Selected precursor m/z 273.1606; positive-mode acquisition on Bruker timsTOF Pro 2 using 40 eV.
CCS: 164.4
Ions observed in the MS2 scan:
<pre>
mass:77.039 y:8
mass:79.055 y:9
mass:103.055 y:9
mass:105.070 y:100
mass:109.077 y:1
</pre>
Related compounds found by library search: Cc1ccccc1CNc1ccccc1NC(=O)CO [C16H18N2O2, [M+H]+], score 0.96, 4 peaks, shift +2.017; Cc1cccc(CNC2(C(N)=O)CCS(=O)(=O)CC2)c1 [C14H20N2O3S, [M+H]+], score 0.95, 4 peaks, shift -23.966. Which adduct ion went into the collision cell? [M+H]+. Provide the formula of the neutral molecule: C16H20N2O2. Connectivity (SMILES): Cc1ccc(Cn2nc(C)c(CCC(=O)O)c2C)cc1. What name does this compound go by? 3-{3,5-dimethyl-1-[(4-methylphenyl)methyl]-1H-pyrazol-4-yl}propanoic acid.
